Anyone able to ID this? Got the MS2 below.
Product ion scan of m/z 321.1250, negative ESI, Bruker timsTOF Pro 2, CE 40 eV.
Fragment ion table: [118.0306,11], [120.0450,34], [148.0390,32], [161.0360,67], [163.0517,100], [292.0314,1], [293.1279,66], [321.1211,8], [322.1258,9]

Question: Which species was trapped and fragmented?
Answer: [M-H]-
Question: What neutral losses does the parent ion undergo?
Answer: CO (carbon monoxide) to 293.1279
Question: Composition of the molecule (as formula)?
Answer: C19H18N2O3
Question: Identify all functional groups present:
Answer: amide, lactam, benzene ring
Question: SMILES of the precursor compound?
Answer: CC1(NC(=O)c2ccc3c(c2)NC(=O)CO3)Cc2ccccc2C1
